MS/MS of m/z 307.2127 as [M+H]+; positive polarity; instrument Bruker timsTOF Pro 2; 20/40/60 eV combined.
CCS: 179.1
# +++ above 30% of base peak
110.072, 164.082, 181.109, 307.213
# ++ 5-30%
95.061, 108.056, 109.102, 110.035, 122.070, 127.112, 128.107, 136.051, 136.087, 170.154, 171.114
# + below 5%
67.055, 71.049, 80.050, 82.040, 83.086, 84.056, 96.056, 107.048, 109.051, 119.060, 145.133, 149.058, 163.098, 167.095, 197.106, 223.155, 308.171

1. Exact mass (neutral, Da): 306.2056
2. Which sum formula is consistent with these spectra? C16H26N4O2
3. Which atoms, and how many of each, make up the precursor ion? C16H27N4O2+
4. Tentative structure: CC(CC1CCOCC1)NC1CCN(c2cnn(C)c2)C1=O
